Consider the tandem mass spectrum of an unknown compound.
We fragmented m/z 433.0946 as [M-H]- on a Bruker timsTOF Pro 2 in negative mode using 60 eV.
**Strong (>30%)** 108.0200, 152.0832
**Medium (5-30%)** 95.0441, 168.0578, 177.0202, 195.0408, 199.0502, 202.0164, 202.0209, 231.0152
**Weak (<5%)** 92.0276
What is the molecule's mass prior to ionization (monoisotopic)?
434.1025
Which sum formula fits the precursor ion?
C19H19Cl2N6O2-
Propose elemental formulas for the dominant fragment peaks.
152.0832 C7H10N3O-, 108.0200 C4H2N3O-
What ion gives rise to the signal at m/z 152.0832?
C7H10N3O-
Which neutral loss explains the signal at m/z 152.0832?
C12H9Cl2N3O
From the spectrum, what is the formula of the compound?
C19H20Cl2N6O2
In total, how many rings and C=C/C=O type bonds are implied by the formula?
12
Predicted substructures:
amide, benzene ring, pyrazole, aryl chloride
Structure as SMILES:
O=C(Cn1nc2n(c1=O)CCCCC2)Nc1ccnn1Cc1cccc(Cl)c1Cl
